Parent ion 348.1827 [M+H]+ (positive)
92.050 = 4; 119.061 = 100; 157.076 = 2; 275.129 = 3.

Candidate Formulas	C17H22FN5O2 (-0.9 ppm), C12H23ClFN9 (+1.5 ppm), C20H21N5O (+2.3 ppm), C11H27ClFN5O4 (+5.4 ppm), C9H23F2N7O5 (+7.3 ppm); 39 CHNOPSFCl formulas within 10 ppm
Formula	C20H21N5O
Smiles	c1c(CNC2CCOC2c2nccn2-c2ccccc2)cn(C)c1C#N
Instrument	Bruker timsTOF Pro 2
Collision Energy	40 eV
Ccs	182.5
